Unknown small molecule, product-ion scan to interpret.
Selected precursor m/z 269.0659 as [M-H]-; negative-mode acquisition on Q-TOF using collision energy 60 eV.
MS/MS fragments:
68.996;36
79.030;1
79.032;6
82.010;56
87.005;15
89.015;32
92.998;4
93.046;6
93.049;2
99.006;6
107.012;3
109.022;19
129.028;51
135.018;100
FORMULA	C11H9F3N4O
SMILES	O=C(Cn1ccc(C(F)(F)F)n1)Nc1cccnc1
